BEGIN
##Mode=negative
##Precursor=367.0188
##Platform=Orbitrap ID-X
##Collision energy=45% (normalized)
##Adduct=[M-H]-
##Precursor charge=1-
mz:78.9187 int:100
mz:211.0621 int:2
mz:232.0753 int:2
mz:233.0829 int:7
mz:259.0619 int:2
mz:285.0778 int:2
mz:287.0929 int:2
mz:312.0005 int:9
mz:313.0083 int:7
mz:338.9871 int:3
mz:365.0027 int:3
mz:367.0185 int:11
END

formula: C17H13BrN4O
fragments: 338.9871 C15H8BrN4O-, 313.0083 C14H10BrN4-, 233.0829 C14H9N4-, 78.9187 Br-
diagnostic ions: 78.9187 = bromide
rdbe: 13
np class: Alkaloids / Anthranilic acid alkaloids / Acridone alkaloids
groups: amide, aniline nitrogen, benzene ring, pyrimidine, aryl bromide
smiles: C=CC(=O)Nc1ccc2ncnc(Nc3cccc(Br)c3)c2c1
